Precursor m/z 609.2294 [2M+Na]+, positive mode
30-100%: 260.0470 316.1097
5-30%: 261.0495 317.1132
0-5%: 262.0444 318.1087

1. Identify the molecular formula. C14H19N3O2S
2. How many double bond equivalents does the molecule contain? 7
3. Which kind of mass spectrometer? Bruker timsTOF Pro 2
4. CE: stepped 20/40/60 eV
5. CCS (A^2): 235.6
